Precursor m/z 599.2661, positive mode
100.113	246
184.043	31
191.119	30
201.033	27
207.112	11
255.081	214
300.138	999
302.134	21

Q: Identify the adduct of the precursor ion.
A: [2M+H]+
Q: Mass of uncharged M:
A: 299.1304
Q: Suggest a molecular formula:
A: C13H21N3O3S
Q: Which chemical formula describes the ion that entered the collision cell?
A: C26H43N6O6S2+
Q: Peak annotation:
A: 191.119 C11H15N2O+; 100.113 C6H14N+
Q: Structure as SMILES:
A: C=C(C)CN(CC)C(=O)c1cc(S(=O)(=O)N(C)C)c[nH]1
Q: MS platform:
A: Bruker timsTOF Pro 2
Q: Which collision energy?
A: 40 eV
Q: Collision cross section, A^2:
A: 233.2
